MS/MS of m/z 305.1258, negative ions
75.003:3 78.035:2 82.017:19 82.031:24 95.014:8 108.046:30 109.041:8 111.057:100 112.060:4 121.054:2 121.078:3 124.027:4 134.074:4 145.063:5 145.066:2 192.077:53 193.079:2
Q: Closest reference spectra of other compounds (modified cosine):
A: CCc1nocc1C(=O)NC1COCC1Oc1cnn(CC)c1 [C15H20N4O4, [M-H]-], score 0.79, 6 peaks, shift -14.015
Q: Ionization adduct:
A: [M-H]-
Q: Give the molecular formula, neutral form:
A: C14H18N4O4
Q: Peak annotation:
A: 192.077 C9H10N3O2-; 111.057 C5H7N2O-; 108.046 C6H6NO-; 82.031 C4H4NO-; 82.017 C3H2N2O-
Q: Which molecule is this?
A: N-[(3S,4S)-4-[(1-ethyl-1H-pyrazol-4-yl)oxy]oxolan-3-yl]-3-methyl-1,2-oxazole-4-carboxamide
Q: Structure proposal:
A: CCn1cc(OC2COCC2NC(=O)c2conc2C)cn1
Q: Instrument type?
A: Bruker timsTOF Pro 2
Q: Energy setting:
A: 40 eV
Q: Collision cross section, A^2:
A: 167.2
